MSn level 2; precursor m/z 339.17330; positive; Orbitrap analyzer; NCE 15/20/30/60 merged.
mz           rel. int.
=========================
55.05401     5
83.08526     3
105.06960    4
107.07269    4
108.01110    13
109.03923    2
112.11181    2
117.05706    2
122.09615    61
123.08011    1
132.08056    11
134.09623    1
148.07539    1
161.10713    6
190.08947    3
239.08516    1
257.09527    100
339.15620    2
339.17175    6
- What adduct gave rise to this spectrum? [M+H]+
- Anyone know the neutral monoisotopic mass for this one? 338.1664
- Write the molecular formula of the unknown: C17H26N2O3S
- Resolved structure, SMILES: c1(NC(=O)CN(C2CCCCC2)S(C)(=O)=O)cc(C)ccc1C
- Which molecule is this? 2-[cyclohexyl(methylsulfonyl)amino]-N-(2,5-dimethylphenyl)acetamide
